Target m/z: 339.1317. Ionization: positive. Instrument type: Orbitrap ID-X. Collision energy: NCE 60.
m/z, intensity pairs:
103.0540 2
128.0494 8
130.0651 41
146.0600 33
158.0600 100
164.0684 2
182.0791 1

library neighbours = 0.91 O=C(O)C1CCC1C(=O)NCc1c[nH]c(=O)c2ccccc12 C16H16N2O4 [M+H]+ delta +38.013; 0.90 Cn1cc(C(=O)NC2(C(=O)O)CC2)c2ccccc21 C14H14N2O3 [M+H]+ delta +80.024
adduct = [M+H]+
formula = C17H17F3N2O2
precursor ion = C17H18F3N2O2+
fragments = 158.0600 C10H8NO+; 130.0651 C9H8N+; 128.0494 C9H6N+
smiles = O=C(c1cnc2ccccc2c1)N1CCCC(O)(C(F)(F)F)CC1
name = 1-(quinoline-3-carbonyl)-4-(trifluoromethyl)azepan-4-ol
